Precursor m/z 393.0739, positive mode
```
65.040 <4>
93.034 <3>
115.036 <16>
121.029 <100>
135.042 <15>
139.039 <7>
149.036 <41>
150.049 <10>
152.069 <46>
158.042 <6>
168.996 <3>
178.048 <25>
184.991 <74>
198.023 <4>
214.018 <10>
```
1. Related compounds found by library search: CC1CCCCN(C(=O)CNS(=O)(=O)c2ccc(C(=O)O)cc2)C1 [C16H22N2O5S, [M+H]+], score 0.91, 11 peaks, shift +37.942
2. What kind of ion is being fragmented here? [M+H]+
3. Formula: C15H15F3N2O5S
4. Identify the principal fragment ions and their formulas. 178.048 C7H7F3NO+; 152.069 C6H9F3N+; 135.042 C6H6F3+
5. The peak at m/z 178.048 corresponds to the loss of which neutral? C8H9NO4S
6. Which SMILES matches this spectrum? O=C(O)c1ccc(S(=O)(=O)NCC(=O)N2CC=C(C(F)(F)F)CC2)cc1
7. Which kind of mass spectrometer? Bruker timsTOF Pro 2
8. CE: 40 eV
9. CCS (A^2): 191.0
